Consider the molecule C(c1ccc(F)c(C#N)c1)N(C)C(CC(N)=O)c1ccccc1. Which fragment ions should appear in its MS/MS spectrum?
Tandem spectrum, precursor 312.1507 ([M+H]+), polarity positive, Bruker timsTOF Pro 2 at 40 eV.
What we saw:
mz,intensity
106.066,100
134.041,77
105.070,55
253.114,11
79.055,10
103.054,5
77.039,5
107.029,2
